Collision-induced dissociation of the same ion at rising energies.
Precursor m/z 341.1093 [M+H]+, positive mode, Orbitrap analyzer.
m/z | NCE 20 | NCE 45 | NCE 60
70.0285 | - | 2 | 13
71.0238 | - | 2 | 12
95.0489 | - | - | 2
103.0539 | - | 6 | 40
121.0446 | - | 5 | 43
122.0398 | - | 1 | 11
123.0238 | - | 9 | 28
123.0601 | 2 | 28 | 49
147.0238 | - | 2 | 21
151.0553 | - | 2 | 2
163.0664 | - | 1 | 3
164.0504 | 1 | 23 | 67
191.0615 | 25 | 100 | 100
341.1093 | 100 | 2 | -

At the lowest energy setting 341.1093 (C19H15F2N2O2+) is the base peak; at the highest, 191.0615 (C10H8FN2O+) is.
1. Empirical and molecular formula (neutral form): C19H14F2N2O2
2. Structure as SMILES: CC(C(=O)c1ccc(F)cc1)n1cnc(-c2ccc(F)cc2)cc1=O
